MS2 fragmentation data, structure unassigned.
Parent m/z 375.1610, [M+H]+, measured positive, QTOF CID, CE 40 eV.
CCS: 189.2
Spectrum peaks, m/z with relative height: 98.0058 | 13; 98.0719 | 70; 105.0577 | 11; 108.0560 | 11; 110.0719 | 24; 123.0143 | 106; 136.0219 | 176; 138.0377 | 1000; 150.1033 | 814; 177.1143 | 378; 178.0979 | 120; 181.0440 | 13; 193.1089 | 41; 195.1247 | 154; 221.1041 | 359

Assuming [M+H]+, what neutral mass results? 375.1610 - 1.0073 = 374.1537 Da.
Elemental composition C17H22N6O2S (+3.3 ppm, RDBE 10), picked from 100 formulas within 10 ppm.
Which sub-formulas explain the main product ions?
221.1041 C10H13N4O2+, loss of C7H10N2S
195.1247 C9H15N4O+, loss of C8H8N2OS
178.0979 C9H12N3O+, loss of C8H11N3OS
177.1143 C9H13N4+, loss of C8H10N2O2S
150.1033 C8H12N3+, loss of C9H11N3O2S
138.0377 C7H8NS+, loss of C10H15N5O2
136.0219 C7H6NS+, loss of C10H17N5O2
123.0143 C6H5NS+, loss of C11H18N5O2
98.0719 C4H8N3+, loss of C13H15N3O2S
What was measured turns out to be Cn1ccc(N2CCCC(NC(=O)NC(c3nccs3)C3CC3)C2=O)n1, i.e. C17H22N6O2S.
